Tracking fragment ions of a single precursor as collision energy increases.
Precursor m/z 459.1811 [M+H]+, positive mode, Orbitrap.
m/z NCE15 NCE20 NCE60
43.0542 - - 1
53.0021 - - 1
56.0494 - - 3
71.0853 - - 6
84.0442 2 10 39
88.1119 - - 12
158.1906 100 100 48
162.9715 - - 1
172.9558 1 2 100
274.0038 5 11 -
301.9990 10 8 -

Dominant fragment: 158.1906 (C10H24N+) at low energy, 172.9558 (C7H3Cl2O+) at high energy.
FRAGMENTS: 301.9990 C12H10Cl2NO4+, 274.0038 C11H10Cl2NO3+, 172.9558 C7H3Cl2O+, 158.1906 C10H24N+, 88.1119 C5H14N+, 84.0442 C4H6NO+
FORMULA: C22H32Cl2N2O4
CLASS: Organic acids and derivatives > Carboxylic acids and derivatives > Amino acids, peptides, and analogues
SMILES: N(C(=O)c1ccc(Cl)c(Cl)c1)C(CCC(=O)O)C(=O)N(CCCCC)CCCCC
NAME: Lorglumide
